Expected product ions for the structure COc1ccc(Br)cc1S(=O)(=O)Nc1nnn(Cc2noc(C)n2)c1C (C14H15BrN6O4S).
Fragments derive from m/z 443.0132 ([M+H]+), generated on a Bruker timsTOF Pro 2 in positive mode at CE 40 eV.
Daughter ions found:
MZ 78.0459 INT 33 / MZ 81.0447 INT 45 / MZ 82.0522 INT 39 / MZ 97.0400 INT 75 / MZ 109.0510 INT 63 / MZ 123.0666 INT 60 / MZ 124.0746 INT 82 / MZ 138.0662 INT 100 / MZ 151.0615 INT 71 / MZ 194.0913 INT 65 / MZ 202.9160 INT 54
